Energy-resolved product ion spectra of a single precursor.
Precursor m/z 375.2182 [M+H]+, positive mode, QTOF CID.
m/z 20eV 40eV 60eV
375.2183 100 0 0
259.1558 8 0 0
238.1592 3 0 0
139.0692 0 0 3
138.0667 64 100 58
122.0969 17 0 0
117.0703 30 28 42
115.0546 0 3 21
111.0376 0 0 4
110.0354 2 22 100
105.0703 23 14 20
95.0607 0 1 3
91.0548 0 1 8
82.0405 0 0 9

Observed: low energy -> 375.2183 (C23H27N4O+) base peak; high energy -> 110.0354 (C4H4N3O+) base peak.
{"fragments": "138.0667 C6H8N3O+; 122.0969 C8H12N+; 117.0703 C9H9+; 115.0546 C9H7+; 110.0354 C4H4N3O+; 105.0703 C8H9+", "formula": "C23H26N4O", "smiles": "CCn1cc(NC(=O)N(Cc2ccc(C)cc2)C2CCc3ccccc32)cn1"}
